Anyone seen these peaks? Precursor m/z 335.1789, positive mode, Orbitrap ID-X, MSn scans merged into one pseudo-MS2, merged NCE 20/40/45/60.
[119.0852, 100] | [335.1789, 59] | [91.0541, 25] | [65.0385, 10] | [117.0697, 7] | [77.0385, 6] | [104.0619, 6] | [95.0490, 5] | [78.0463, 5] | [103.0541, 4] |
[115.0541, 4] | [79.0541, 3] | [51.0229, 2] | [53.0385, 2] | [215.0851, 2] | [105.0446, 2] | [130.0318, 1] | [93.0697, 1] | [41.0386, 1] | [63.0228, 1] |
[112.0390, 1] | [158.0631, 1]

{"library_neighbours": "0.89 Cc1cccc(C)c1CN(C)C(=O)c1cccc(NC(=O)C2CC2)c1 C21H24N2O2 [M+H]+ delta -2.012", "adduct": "[M+H]+", "formula": "C18H26N2O2S", "fragments": "119.0852 C9H11+; 117.0697 C9H9+; 115.0541 C9H7+; 104.0619 C8H8+; 103.0541 C8H7+; 95.0490 C6H7O+; 91.0541 C7H7+; 77.0385 C6H5+", "rdbe": "7", "smiles": "Cc1ccc(C)c(CN2CCOC(C(=O)N3CCSCC3)C2)c1"}
